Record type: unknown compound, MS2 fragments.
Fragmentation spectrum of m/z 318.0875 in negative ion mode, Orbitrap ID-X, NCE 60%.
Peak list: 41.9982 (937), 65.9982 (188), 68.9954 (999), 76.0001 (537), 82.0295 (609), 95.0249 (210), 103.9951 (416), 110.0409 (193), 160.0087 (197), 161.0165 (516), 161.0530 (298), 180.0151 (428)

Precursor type [M-H]-; M(neutral) = 318.0875 + 1.0073 = 319.0948 Da.
Filtering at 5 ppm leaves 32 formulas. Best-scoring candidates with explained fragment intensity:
C14H17F3NO2P -0.4 ppm, 96%
C13H13F4N3O2 +1.2 ppm, 100%
C10H14F5N3O3 -2.4 ppm, 100%
C13H13F4N3O2 and C10H14F5N3O3 explain the fragments about equally well. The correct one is C13H13F4N3O2 (+1.2 ppm, RDBE 7).
Given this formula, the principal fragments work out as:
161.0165 C5H3F2N2O2-, loss of C8H9F2N
82.0295 C4H4NO-, loss of C9H8F4N2O
76.0001 C2F2N-, loss of C11H12F2N2O2
68.9954 CF3-, loss of C12H12FN3O2
41.9982 CNO-, loss of C12H12F4N2O; cyanate
Proposed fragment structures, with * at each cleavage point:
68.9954 *C(F)(F)F
Spectrum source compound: O=C(CN1CCN(c2ccc(F)cc2)C1=O)NCC(F)(F)F, C13H13F4N3O2.
